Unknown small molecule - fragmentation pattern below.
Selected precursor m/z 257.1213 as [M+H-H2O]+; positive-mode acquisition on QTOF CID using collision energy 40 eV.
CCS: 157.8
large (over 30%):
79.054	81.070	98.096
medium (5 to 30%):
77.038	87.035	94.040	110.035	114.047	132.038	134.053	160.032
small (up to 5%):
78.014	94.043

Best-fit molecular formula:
C11H16F2N4O2
Proposed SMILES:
C1(CNC(=O)Nc2cnn(C(F)F)c2)CCCC1O
Compound:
1-[1-(difluoromethyl)-1H-pyrazol-4-yl]-3-{[(1R,2S)-2-hydroxycyclopentyl]methyl}urea
